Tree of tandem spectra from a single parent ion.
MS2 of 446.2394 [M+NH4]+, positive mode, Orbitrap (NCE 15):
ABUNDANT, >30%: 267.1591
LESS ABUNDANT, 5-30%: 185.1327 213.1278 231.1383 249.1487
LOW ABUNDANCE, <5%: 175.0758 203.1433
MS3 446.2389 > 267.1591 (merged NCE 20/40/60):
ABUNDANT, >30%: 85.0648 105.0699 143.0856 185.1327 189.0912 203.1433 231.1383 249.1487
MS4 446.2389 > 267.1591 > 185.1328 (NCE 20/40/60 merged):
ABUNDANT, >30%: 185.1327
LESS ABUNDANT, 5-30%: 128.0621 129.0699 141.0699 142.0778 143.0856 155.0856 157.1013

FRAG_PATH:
C21H36NO9+ -(C6H13NO5)-> C15H23O4+ -(CH6O4)-> C14H17+
Question: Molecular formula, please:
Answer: C21H32O9
Question: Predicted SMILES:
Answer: O(CCCC(C)C1=C(C)CC2OC(=O)C(=C)C2C1O)C1OC(CO)C(O)C(O)C1O
